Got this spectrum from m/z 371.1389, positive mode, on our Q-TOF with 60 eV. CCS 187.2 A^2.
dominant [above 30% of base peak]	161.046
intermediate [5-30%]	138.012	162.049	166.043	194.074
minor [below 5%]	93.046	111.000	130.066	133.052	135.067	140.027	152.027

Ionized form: [M+H]+
If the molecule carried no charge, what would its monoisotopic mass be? 370.1309
Possible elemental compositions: C18H19ClN6O (+2.0 ppm), C9H20F5N6O2P (+2.9 ppm), C23H21ClF2 (+4.4 ppm), C13H25ClFN4O3P (-5.6 ppm); 107 CHNOPSFCl formulas within 10 ppm
Which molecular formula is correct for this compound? C18H19ClN6O
Index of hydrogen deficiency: 12
Report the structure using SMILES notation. O=C(Nc1nc2ccccn2n1)NC1CCCN(c2ccccc2Cl)C1
